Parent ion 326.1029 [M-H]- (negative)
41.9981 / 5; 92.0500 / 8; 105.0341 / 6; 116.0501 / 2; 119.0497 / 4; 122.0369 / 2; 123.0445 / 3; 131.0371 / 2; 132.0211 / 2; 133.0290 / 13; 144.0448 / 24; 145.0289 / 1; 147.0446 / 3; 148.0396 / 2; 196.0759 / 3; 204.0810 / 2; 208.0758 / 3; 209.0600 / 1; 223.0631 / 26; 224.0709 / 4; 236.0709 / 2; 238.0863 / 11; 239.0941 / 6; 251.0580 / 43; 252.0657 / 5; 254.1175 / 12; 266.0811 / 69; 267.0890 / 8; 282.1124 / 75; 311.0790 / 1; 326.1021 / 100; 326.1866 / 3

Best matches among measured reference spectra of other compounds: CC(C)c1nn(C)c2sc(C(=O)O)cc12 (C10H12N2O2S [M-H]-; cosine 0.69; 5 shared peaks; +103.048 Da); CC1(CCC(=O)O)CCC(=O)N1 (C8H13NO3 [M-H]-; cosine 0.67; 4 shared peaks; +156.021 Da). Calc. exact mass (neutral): 327.1107. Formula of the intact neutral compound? C18H17NO5. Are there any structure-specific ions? 41.9981 = cyanate. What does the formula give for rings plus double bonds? 11. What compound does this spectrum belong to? tranilast. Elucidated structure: COc1ccc(C=CC(=O)Nc2ccccc2C(=O)O)cc1OC. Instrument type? Orbitrap ID-X. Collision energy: stepped or merged NCE 20/30/60.
